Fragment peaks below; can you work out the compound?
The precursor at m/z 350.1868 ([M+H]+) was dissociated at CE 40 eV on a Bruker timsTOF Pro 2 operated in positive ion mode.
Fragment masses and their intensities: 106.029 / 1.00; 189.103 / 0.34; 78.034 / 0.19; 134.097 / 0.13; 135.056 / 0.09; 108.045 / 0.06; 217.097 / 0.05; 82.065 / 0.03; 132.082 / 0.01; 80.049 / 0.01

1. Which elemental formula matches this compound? C21H23N3O2
2. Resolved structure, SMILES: c12ccccc1N(C(=O)C1CCN(C(=O)c3cccnc3)CC1)C(C)C2
